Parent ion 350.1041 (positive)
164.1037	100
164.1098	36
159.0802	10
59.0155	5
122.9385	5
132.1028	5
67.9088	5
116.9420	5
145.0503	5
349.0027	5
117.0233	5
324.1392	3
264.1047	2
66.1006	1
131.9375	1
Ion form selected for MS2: [M+Na]+
What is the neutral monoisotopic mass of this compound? 327.1140
Formula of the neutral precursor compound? C15H21NO5S
Write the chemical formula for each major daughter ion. 164.1037 C8H15NNaO+; 117.0233 C4H7NOS+
Tentative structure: COc1cccc(O)c1S(=O)(=O)N1CCCC1C1CCCO1
Substance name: 3-methoxy-2-{[2-(oxolan-2-yl)pyrrolidin-1-yl]sulfonyl}phenol
Instrument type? Bruker timsTOF Pro 2
Collision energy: 40 eV
CCS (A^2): 174.4
